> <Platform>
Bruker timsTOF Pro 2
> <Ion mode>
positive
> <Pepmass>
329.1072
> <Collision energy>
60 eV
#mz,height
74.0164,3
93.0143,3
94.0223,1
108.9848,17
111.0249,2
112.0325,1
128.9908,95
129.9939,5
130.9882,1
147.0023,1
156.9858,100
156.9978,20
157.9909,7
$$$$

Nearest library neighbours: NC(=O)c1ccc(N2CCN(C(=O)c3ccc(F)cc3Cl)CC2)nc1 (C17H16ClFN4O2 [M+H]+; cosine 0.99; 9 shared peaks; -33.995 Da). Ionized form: [M+H]+. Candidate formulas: C15H18ClFN2O3 (+2.8 ppm), C13H14F6N2O (-3.4 ppm), C13H14F2N4O4 (+4.9 ppm), C9H19ClFN6O2P (+6.0 ppm); 72 CHNOPSFCl formulas within 10 ppm. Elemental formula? C15H18ClFN2O3. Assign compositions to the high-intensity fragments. 156.9858 C7H3ClFO+, 128.9908 C6H3ClF+. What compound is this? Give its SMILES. O=C(O)CCCN1CCN(C(=O)c2ccc(F)cc2Cl)CC1. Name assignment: 4-[4-(2-chloro-4-fluorobenzoyl)piperazin-1-yl]butanoic acid.
